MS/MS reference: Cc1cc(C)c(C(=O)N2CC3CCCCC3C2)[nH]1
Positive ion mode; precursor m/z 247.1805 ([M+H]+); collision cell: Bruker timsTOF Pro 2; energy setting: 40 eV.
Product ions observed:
mz:67.054 int:31 = C5H7+; mz:81.070 int:11 = C6H9+; mz:94.065 int:19 = C6H8N+; mz:95.086 int:14 = C7H11+
mz:107.086 int:7 = C8H11+; mz:109.102 int:37 = C8H13+; mz:122.061 int:100 = C7H8NO+; mz:126.128 int:46 = C8H16N+
Collision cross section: 159.7
